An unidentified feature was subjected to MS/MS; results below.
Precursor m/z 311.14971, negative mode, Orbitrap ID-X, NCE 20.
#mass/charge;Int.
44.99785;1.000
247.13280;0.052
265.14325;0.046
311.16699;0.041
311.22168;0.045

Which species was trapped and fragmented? [M+HCOO]-. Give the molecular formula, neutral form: C15H22O4. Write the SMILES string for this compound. CC1=C2CC3C(CCC3(C)O)C(C)(O)CC2OC1=O. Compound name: Zedoalactone c. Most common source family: Zingiberaceae.
